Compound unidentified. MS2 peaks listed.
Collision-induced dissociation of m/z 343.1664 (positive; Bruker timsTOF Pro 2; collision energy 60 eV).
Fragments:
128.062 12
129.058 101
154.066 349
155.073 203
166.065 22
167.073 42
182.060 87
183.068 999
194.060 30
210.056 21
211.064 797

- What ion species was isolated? [M+H]+
- Monoisotopic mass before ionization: 342.1580
- What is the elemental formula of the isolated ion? C19H23N2O4+
- Elemental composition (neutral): C19H22N2O4
- Double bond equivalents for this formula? 10
- Best-matching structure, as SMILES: COc1ccccc1Nc1ccccc1C(=O)NCC1(O)CCOC1
